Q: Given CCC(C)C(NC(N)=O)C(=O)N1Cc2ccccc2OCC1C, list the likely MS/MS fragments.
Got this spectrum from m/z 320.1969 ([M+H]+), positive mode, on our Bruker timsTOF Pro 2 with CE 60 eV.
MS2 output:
strong (>30%): 86.0974
medium (5-30%): 69.0706 91.0555 107.0502 119.0865
weak (<5%): 77.0391 79.0539 86.0609 117.0698 129.1026 147.0807
CCS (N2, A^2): 172.7
